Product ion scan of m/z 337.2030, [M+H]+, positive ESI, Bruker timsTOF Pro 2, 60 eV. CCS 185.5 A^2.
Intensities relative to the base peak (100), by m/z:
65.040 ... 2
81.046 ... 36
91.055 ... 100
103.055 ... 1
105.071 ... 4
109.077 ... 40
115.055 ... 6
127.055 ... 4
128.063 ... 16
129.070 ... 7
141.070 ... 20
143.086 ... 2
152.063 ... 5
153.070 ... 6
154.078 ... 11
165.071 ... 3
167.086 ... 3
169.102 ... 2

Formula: C20H24N4O
Name: N-[(1-ethyl-1H-pyrazol-3-yl)methyl]-3-phenyl-8-azabicyclo[3.2.1]oct-2-ene-8-carboxamide
Smiles: C1=C(c2ccccc2)CC2CCC1N2C(=O)NCc1ccn(CC)n1
